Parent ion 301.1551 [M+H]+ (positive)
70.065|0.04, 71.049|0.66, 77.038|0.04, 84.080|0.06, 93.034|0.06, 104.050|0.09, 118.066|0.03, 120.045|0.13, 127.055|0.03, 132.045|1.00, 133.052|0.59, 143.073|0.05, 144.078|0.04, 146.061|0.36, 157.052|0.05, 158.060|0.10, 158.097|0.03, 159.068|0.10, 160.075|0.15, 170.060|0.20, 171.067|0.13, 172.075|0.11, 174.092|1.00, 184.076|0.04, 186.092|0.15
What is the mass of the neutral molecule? 300.1474. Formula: C17H20N2O3. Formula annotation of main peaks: 186.092 C12H12NO+, 174.092 C11H12NO+, 170.060 C11H8NO+, 160.075 C10H10NO+, 146.061 C9H8NO+, 133.052 C8H7NO+, 132.045 C8H6NO+, 71.049 C4H7O+. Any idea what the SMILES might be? C1CCC(c2nc3ccccc3o2)CN1C(=O)C1CCCO1. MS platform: Bruker timsTOF Pro 2. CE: 60 eV. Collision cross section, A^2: 166.2.
